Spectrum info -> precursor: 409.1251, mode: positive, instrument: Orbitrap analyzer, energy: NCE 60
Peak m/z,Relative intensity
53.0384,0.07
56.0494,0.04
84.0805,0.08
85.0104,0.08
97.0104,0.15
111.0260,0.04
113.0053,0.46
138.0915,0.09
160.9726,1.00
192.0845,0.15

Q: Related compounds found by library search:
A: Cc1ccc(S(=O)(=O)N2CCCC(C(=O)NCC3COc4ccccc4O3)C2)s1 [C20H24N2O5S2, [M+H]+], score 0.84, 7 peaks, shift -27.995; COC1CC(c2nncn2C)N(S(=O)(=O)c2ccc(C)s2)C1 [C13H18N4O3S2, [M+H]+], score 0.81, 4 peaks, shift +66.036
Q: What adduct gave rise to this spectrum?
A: [M+H]+
Q: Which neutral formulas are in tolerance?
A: C19H24N2O4S2 (+0.2 ppm), C14H22ClF5N4S (+1.1 ppm), C14H27F2O7PS (-1.2 ppm); 104 CHNOPSFCl formulas within 5 ppm
Q: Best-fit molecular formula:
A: C19H24N2O4S2
Q: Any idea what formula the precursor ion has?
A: C19H25N2O4S2+
Q: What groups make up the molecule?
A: amide; methoxy; sulfonamide; benzene ring; piperidine; thiophene
Q: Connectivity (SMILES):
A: COc1ccc(NC(=O)C2CCCN(S(=O)(=O)c3ccc(C)s3)C2)cc1C
